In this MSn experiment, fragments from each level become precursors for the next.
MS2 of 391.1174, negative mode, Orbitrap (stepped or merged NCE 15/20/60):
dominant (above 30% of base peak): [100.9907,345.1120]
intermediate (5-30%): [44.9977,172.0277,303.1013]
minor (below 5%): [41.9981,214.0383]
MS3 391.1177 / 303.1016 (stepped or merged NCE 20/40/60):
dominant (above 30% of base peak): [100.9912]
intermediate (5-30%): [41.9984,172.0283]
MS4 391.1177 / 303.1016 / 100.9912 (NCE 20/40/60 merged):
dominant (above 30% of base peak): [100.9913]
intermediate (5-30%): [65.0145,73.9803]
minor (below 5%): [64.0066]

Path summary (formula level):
C18H20ClN4O4-, minus C3H4O3 gives C15H16ClN4O-, minus C12H14N2O gives C3H2ClN2-
{"adduct": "[M+HCOO]-", "formula": "C17H19ClN4O2", "smiles": "CC(=O)N1CCC(NC(=O)CCn2cc(Cl)cn2)c2ccccc21"}
